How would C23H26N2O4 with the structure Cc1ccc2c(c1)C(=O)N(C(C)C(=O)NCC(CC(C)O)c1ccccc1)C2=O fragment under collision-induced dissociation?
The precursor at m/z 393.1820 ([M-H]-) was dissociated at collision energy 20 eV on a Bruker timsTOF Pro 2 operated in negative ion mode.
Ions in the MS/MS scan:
Mass, Relative intensity
231.078, 100
393.183, 74
187.088, 65
160.041, 19
188.071, 8
213.066, 3
CCS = 196.2
